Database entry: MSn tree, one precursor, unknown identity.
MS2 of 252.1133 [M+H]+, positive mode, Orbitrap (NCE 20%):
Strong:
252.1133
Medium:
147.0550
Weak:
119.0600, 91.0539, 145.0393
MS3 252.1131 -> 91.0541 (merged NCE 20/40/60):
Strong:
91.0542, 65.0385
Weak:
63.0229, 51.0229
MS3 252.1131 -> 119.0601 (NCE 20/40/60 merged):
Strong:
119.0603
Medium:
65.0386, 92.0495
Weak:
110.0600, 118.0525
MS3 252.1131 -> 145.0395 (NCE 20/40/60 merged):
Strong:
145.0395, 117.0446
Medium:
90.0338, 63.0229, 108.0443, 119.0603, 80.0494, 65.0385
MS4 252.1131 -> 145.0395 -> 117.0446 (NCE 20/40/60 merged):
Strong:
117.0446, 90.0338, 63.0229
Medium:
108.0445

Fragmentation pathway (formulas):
C15H14N3O+ -(C8H7N3O)-> C7H7+
C15H14N3O+ -(C8H7NO)-> C7H7N2+
C15H14N3O+ -(C7H9N)-> C8H5N2O+ -(CO)-> C7H5N2+
1. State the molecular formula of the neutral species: C15H13N3O
2. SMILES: O=C(NCc1ccccc1)c1c[nH]c2ncccc12
